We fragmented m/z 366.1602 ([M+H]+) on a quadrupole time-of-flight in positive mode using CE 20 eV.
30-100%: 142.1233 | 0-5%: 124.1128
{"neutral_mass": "365.1522", "formula": "C16H23N5O3S", "smiles": "CCC1(CO)CCCN1Cc1nnnn1-c1ccc(S(C)(=O)=O)cc1"}
